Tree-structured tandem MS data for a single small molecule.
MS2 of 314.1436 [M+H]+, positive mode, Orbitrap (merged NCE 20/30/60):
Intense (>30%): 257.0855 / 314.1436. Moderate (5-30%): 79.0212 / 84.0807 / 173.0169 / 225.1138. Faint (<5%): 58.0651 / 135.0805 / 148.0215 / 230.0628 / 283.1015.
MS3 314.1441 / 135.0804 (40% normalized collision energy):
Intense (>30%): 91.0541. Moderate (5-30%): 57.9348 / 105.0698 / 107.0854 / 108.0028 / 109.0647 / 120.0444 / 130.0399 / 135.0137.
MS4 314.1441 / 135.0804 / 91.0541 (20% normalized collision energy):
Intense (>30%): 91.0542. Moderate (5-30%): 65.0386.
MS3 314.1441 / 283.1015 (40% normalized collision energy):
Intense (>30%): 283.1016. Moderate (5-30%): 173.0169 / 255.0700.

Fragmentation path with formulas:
C16H20N5S+, minus CH5N gives C15H15N4S+
formula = C16H19N5S
class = Diazinanes / Piperazines
smiles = C1CN(C)CCN1c1nc(C)c2c(n1)Sc1ccccc1N2
